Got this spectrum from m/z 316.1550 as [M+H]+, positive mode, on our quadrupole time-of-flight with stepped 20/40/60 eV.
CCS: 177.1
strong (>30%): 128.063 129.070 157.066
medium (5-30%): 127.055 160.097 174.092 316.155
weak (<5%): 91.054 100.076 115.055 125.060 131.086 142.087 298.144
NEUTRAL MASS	315.1471
FORMULA	C18H21NO4
FRAGMENTS	157.066 C11H9O+, 129.070 C10H9+, 128.063 C10H8+
NAME	2-(4-{1H,1aH,6H,6aH-cyclopropa[a]indene-1-amido}oxan-4-yl)acetic acid
SMILES	O=C(O)CC1(NC(=O)C2C3Cc4ccccc4C32)CCOCC1
